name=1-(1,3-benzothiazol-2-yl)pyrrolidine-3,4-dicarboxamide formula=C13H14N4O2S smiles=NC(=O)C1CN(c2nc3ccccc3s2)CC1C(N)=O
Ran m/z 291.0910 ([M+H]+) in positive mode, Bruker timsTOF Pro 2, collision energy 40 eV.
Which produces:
- 96.0445  0.06 C5H6NO+
- 124.0397  0.21 C6H6NO2+
- 136.0219  0.17 C7H6NS+
- 151.0328  0.47 C7H7N2S+
- 163.0329  1.00 C8H7N2S+
- 201.0481  0.06 C11H9N2S+
- 274.0646  0.05 C13H12N3O2S+
